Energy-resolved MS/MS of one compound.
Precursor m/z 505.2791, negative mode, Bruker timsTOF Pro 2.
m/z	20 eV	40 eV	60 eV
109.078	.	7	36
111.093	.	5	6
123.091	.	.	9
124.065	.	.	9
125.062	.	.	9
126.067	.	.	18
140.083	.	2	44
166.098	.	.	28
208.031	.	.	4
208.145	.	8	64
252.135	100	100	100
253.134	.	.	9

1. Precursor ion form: [2M-H]-
2. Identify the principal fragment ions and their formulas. 252.135 C12H18N3O3-, 208.145 C11H18N3O-, 166.098 C8H12N3O-, 140.083 C6H10N3O-, 126.067 C5H8N3O-
3. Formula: C12H19N3O3
4. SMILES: CC(C)c1noc(N2CC(C)C(CC(=O)O)C2)n1
